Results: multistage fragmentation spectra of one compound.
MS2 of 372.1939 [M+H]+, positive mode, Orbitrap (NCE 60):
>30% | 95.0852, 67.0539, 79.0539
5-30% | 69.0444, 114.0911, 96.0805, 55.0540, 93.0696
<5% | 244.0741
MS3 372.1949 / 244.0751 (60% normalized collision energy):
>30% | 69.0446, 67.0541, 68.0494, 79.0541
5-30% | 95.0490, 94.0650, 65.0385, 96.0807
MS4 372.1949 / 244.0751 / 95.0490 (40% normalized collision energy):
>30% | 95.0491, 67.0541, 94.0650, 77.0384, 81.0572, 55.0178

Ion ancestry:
C17H30N3O4S+, minus C8H16O gives C9H14N3O3S+, minus C3H7N3O2S gives C6H7O+
Q: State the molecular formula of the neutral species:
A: C17H29N3O4S
Q: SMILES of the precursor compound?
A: COC1(CS(=O)(=O)NC2CC(Cn3cccn3)CC2O)CCCCC1
